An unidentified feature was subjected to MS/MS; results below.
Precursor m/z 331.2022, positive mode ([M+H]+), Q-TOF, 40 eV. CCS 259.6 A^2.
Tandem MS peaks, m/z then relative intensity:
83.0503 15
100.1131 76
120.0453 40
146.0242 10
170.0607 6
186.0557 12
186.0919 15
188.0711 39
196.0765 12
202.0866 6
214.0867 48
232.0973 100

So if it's [M+H]+, the molecule itself is 331.2022 - 1.0073 = 330.1949 Da.
The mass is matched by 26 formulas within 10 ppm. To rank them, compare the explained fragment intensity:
C19H26N2O3 +1.8 ppm, 97%
C12H26N8OS -0.3 ppm, 91%
C14H27ClN6O +4.4 ppm, 81%
With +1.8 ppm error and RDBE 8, C19H26N2O3 fits the fragments better than the alternatives.
With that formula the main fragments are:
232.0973 C13H14NO3+, loss of C6H13N
214.0867 C13H12NO2+, loss of C6H15NO
188.0711 C11H10NO2+, loss of C8H17NO
120.0453 C7H6NO+, loss of C12H21NO2
100.1131 C6H14N+, loss of C13H13NO3
Which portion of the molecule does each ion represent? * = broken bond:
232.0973 *C(=O)c1ccccc1NC(=O)C1CCOCC1
100.1131 *N1CCC(C)CC1
ID: c1ccc(NC(=O)C2CCOCC2)c(C(=O)N2CCC(C)CC2)c1  FORMULA: C19H26N2O3
Caveat: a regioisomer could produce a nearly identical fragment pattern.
